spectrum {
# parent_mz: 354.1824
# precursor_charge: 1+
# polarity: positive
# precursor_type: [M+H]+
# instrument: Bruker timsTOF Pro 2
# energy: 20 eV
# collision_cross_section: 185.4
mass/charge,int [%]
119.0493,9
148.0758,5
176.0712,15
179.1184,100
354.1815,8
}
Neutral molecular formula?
C20H23N3O3
Annotated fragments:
179.1184 C10H15N2O+; 176.0712 C10H10NO2+; 148.0758 C9H10NO+; 119.0493 C8H7O+
Known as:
N-{2-[4-(4-hydroxyphenyl)piperazin-1-yl]-2-oxoethyl}-4-methylbenzamide
Structure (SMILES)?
Cc1ccc(C(=O)NCC(=O)N2CCN(c3ccc(O)cc3)CC2)cc1
